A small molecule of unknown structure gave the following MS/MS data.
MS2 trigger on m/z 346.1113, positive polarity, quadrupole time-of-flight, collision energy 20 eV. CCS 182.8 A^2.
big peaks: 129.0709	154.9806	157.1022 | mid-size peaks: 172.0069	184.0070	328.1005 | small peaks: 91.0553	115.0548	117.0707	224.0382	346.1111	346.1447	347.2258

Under [M+H]+, neutral M equals 346.1113 - 1.0073 = 345.1040 Da.
Formula: C18H19NO4S, +1.6 ppm, RDBE 10 (one of 76 candidates at 10 ppm).
Peak-by-peak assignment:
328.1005 C18H18NO3S+, loss of water (H2O)
184.0070 C7H6NO3S+, loss of C11H14O
157.1022 C12H13+, loss of C6H7NO4S
154.9806 C6H3O3S+, loss of C12H17NO
129.0709 C10H9+, loss of C8H11NO4S
Proposed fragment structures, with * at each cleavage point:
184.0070 *CNC(=O)c1cc(C(=O)O)cs1
157.1022 *CC1(C*)CCC1c1ccccc1
154.9806 *C(=O)c1cc(C(=O)O)cs1
129.0709 *C1(*)CCC1c1ccccc1
Correct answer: O=C(O)c1csc(C(=O)NCC2(CO)CCC2c2ccccc2)c1 with formula C18H19NO4S
